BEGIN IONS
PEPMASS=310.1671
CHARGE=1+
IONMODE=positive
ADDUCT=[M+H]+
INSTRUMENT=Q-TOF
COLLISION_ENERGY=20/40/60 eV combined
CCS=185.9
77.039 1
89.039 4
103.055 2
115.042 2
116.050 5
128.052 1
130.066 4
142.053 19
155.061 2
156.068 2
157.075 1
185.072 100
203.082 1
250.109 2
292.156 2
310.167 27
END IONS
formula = C17H19N5O
smiles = CCCn1cc(NC(=O)c2cc(C)n(-c3ccccc3)n2)cn1
name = 5-methyl-1-phenyl-N-(1-propyl-1H-pyrazol-4-yl)-1H-pyrazole-3-carboxamide
